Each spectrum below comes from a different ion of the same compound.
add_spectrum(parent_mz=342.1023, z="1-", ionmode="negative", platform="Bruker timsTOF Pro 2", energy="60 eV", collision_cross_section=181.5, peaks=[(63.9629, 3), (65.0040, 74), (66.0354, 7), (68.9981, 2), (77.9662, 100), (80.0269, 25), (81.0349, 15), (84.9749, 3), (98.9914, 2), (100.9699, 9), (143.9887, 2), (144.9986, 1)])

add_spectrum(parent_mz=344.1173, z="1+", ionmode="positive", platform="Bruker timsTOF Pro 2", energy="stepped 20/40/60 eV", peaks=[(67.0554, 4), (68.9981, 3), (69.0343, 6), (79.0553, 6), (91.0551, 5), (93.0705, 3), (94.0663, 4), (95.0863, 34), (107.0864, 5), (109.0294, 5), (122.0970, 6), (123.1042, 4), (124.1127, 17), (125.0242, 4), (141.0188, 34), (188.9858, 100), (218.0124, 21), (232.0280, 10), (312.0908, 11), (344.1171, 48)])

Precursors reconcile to 343.1096 from 342.1023 as [M-H]-, 343.1100 from 344.1173 as [M+H]+.
- Formula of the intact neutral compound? C15H21NO6S
- Main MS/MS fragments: from the [M+H]+ precursor, 312.0908 C14H18NO5S+; 218.0124 C7H8NO5S+; 188.9858 C6H5O5S+; 124.1127 C8H14N+; 95.0863 C7H11+
- SMILES: COCC1(C2CCC2)CN(S(=O)(=O)c2cc(C(=O)O)oc2C)C1
